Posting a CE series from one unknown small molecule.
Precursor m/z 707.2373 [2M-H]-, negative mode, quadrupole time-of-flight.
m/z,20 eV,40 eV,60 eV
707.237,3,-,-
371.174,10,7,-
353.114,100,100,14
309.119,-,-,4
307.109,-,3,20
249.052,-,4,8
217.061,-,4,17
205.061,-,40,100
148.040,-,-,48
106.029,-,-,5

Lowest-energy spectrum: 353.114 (C19H17N2O5-) on top. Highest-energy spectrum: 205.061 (C10H9N2O3-) on top.
{"formula": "C19H18N2O5", "smiles": "O=C(O)CN(CCc1ccccc1)C(=O)c1ccc2c(c1)NC(=O)CO2", "name": "2-[1-(3-oxo-3,4-dihydro-2H-1,4-benzoxazin-6-yl)-N-(2-phenylethyl)formamido]acetic acid"}
